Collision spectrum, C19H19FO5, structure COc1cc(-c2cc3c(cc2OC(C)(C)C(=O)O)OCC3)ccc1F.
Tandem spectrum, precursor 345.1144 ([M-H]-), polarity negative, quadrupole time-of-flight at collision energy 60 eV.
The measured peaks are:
+ <5%: [167.0504, 168.0579, 187.0564, 199.0568, 201.0348, 223.0402, 242.0380]
++ 5-30%: [195.0451, 196.0529, 215.0518, 216.0594]
+++ >30%: [243.0468]
Ion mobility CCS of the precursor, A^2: 184.4
